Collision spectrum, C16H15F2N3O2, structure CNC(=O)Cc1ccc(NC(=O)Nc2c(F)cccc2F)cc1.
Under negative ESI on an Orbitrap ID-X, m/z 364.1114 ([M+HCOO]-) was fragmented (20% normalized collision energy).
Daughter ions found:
| M/Z | rel. int. |
| ---: | ---: |
| 128.0309 | 8 |
| 132.0447 | 27 |
| 163.0868 | 100 |
| 189.0660 | 53 |
| 318.1050 | 29 |
